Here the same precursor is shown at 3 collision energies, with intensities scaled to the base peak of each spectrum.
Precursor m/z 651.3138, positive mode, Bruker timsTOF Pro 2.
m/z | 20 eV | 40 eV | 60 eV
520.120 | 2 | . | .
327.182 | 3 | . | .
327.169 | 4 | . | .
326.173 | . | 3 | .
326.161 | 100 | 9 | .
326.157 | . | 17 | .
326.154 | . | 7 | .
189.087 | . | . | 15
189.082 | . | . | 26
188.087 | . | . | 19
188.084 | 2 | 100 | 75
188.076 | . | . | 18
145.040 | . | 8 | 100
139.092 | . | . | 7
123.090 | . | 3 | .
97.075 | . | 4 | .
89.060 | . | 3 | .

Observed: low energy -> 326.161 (C17H20N5O2+) base peak; high energy -> 145.040 (C8H5N2O+) base peak.
1. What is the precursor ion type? [2M+H]+
2. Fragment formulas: 326.161 C17H20N5O2+, 188.084 C10H10N3O+, 145.040 C8H5N2O+
3. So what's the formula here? C17H19N5O2
4. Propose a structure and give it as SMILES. Cc1n[nH]c(C)c1C1COCCN1C(=O)c1cccc2cn[nH]c12
